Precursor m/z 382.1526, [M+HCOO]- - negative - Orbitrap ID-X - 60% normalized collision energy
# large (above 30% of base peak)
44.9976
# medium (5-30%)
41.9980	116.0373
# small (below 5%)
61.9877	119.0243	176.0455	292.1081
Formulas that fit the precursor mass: C11H24F4N3O2P (+0.5 ppm), C18H19N5O2 (+1.5 ppm), C14H24FNO7 (+2.1 ppm), C17H24ClN3O2 (-3.9 ppm); 19 CHNOPSFCl formulas within 5 ppm
Neutral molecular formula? C18H19N5O2
Annotate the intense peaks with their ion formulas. 292.1081 C17H14N3O2-; 41.9980 CNO-
Identify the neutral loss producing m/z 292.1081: C2H6N2O2
Which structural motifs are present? amide, benzene ring
Resolved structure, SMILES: n1nnc(Oc2ccc(C(C)(C)C)cc2)n1-c1ccc(C(N)=O)cc1
Annotated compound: 4-[5-(4-tert-butylphenoxy)-1H-tetraazol-1-yl]benzamide
